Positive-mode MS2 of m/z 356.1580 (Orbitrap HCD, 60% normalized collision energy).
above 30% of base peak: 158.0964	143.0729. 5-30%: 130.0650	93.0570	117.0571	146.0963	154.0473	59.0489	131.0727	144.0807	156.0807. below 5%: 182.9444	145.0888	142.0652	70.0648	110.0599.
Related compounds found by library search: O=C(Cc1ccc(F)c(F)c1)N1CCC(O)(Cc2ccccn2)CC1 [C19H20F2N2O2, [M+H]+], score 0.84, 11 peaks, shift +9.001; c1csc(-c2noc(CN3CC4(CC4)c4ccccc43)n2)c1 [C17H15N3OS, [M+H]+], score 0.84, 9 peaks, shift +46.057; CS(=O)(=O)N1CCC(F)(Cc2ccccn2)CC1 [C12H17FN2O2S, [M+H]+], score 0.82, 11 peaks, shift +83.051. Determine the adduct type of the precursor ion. [M+H-H2O]+. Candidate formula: C17H22F3N3O3. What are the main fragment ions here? 158.0964 C11H12N+, 154.0473 C5H7F3NO+, 146.0963 C10H12N+, 143.0729 C10H9N+, 130.0650 C9H8N+, 117.0571 C8H7N+, 93.0570 C6H7N+, 59.0489 C3H7O+. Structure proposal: O=C(NC(C)(C)C(=O)N1CCC(O)(Cc2ccccn2)CC1)C(F)(F)F.
